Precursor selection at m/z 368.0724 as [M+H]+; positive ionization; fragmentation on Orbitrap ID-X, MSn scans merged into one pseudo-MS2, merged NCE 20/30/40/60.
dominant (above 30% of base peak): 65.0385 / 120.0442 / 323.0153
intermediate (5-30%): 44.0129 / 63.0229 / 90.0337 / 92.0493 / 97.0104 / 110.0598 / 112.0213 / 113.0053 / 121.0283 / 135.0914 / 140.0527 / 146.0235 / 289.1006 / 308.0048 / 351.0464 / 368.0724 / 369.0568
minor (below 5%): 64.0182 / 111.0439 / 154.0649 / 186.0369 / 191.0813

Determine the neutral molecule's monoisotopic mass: 367.0660. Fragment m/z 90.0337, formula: C6H4N+. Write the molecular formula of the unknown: C15H17N3O4S2. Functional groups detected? amide; sulfonamide; benzene ring; thiophene. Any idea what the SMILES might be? c1cc(CC(=O)Nc2ccc(C(=O)NCC)cc2)sc1S(N)(=O)=O.
